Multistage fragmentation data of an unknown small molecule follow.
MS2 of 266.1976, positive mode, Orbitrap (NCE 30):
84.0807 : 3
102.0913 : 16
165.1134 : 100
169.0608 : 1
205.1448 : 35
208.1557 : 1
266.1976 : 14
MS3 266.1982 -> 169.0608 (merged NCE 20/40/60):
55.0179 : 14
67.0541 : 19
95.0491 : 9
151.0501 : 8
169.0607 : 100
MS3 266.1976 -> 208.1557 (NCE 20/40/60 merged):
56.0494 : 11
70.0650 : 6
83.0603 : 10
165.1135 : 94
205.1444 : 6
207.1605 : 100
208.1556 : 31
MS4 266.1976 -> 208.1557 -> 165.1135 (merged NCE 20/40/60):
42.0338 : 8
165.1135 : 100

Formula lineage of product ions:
C13H24N5O+ -(C3H6O)-> C10H18N5+ -(C2H5N)-> C8H13N4+
adduct	[M+H]+
formula	C13H23N5O
smiles	Cc1nnc(N2CC(C)N(CCO)C(C)C2)nc1C
